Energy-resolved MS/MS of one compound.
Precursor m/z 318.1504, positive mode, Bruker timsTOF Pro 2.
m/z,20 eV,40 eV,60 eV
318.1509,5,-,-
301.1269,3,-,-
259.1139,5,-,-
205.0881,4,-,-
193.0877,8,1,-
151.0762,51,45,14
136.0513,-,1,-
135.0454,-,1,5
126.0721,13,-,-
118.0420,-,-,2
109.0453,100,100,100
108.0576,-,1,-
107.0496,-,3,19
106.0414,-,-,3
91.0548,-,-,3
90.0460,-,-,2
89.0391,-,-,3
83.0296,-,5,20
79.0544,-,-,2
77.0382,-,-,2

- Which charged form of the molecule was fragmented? [M+H]+
- Which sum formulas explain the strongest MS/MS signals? 126.0721 C7H9FN+, 109.0453 C7H6F+, 107.0496 C7H7O+
- What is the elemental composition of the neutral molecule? C18H20FNO3
- Which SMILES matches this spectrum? COc1ccc(CCC(=O)NCc2ccc(F)cc2)cc1OC
